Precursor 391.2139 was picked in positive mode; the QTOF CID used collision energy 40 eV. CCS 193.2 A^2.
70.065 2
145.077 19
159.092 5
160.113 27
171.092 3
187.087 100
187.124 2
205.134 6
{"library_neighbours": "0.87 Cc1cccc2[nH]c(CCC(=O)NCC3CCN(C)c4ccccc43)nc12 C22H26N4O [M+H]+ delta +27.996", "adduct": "[M+H]+", "candidate_formulas": "C22H31ClN2O2 (-2.0 ppm), C23H26N4O2 (+2.7 ppm), C15H31ClN8S (-3.8 ppm), C23H34OS2 (+3.9 ppm), C18H34F4S2 (+7.2 ppm); 74 CHNOPSFCl formulas within 10 ppm", "formula": "C23H26N4O2", "smiles": "c12cccc(C)c1nc(CCC(=O)NC1CCCN(c3ccc(C)cc3)C1=O)[nH]2", "name": "3-(4-methyl-1H-1,3-benzodiazol-2-yl)-N-[1-(4-methylphenyl)-2-oxopiperidin-3-yl]propanamide"}
